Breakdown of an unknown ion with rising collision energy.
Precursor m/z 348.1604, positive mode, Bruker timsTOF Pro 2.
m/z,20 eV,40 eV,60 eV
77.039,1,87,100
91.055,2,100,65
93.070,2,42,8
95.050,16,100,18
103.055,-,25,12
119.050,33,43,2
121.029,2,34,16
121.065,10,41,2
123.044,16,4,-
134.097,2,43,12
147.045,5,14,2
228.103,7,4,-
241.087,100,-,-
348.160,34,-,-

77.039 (C6H5+) becomes the base peak at high energy, while 241.087 (C15H13O3+) holds that role at low energy.
- What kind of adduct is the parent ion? [M+H]+
- Assign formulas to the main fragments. 241.087 C15H13O3+, 147.045 C9H7O2+, 123.044 C7H7O2+, 121.065 C8H9O+, 121.029 C7H5O2+, 119.050 C8H7O+, 103.055 C8H7+, 95.050 C6H7O+
- Elemental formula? C22H21NO3
- Proposed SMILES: Cc1ccccc1NC(=O)c1ccccc1OCCOc1ccccc1
- Assigned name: N-(2-methylphenyl)-2-(2-phenoxyethoxy)benzamide
